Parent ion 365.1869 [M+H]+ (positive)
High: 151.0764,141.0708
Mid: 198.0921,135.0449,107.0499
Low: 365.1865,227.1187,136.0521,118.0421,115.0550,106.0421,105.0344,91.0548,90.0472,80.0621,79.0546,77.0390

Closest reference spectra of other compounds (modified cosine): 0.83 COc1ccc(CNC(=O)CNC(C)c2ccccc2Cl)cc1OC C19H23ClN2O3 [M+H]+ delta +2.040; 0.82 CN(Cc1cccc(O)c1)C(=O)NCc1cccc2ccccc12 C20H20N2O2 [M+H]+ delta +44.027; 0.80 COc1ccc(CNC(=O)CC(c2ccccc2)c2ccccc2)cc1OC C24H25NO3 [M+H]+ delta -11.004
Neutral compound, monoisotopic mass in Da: 364.1787
Formulas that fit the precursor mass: C22H24N2O3 (+2.6 ppm), C13H29N6O2PS (-3.9 ppm), C19H26ClFN4 (-9.3 ppm); 59 CHNOPSFCl formulas within 10 ppm
So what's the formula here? C22H24N2O3
Assign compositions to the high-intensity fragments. 198.0921 C13H12NO+; 151.0764 C9H11O2+; 141.0708 C11H9+; 135.0449 C8H7O2+; 107.0499 C7H7O+; 91.0548 C7H7+
Do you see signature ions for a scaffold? 107.0499 = hydroxybenzyl; 91.0548 = benzyl/tropylium
Which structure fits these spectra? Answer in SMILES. c1c(CNC(=O)N(C)Cc2ccc3ccccc3c2)ccc(OC)c1OC
Instrument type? Bruker timsTOF Pro 2
Collision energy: stepped 20/40/60 eV
Collision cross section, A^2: 189.5
